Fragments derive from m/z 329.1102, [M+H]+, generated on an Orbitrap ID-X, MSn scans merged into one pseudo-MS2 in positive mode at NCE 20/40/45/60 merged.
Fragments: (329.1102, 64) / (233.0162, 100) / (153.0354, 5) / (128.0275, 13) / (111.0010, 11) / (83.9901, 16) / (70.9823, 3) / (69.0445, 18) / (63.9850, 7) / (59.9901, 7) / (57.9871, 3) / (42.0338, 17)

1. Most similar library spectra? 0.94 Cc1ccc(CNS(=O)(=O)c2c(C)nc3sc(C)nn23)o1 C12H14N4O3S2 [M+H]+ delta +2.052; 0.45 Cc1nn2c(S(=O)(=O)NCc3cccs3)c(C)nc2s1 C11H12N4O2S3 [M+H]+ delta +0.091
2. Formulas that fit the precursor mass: C11H14F2N8S (-0.3 ppm), C13H20N4O2S2 (+0.5 ppm), C10H16ClF3N6O (+0.9 ppm), C13H12N8O3 (-1.0 ppm), C17H19ClF2O2 (-3.8 ppm); 38 CHNOPSFCl formulas within 5 ppm
3. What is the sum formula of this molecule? C13H20N4O2S2
4. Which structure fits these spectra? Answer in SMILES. Cc1nn2c(S(=O)(=O)NC3CCCCCC3)c(C)nc2s1
